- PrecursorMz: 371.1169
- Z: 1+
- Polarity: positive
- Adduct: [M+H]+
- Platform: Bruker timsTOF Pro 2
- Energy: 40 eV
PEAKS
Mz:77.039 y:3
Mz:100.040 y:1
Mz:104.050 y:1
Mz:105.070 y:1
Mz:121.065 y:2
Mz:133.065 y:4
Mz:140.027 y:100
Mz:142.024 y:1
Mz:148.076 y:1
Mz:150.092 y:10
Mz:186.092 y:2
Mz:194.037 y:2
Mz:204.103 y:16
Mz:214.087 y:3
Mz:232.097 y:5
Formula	C20H19ClN2O3
Smiles	O=C(C1CC(=O)N(c2ccccc2Cl)C1)N1CCc2ccc(O)cc2C1
